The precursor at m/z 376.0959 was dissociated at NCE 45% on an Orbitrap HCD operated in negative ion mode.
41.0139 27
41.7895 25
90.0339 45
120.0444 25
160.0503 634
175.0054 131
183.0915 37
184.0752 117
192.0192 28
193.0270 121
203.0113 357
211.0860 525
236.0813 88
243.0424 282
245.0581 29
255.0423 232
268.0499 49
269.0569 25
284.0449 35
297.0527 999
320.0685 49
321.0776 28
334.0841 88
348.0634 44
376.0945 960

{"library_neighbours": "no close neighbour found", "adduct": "[M-H]-", "formula": "C20H16ClN5O", "rdbe": "15", "smiles": "O=C1CCCC2=C1C(c1ccccc1Cl)N1NC(c3ccncc3)=NC1=N2"}
